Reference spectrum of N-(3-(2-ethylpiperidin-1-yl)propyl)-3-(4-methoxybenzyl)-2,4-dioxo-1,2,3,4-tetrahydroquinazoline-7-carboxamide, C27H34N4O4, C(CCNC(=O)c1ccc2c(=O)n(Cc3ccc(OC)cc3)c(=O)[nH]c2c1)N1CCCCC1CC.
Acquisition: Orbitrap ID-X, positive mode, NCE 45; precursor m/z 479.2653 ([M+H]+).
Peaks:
(114.127,28) = C7H16N+ / (121.065,8) = C8H9O+ / (309.087,100) = C17H13N2O4+ / (366.144,93) = C20H20N3O4+
